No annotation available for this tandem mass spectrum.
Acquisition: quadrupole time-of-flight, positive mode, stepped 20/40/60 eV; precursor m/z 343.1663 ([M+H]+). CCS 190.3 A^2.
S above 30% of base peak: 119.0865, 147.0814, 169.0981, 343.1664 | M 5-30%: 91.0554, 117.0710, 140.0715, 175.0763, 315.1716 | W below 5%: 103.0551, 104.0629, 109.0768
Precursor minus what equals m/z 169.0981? C11H10O2. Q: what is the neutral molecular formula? C19H22N2O4. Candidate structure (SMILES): C(OC)c1cc(C2CN(C(=O)C3Cc4cc(C)c(C)cc4O3)C2)no1.
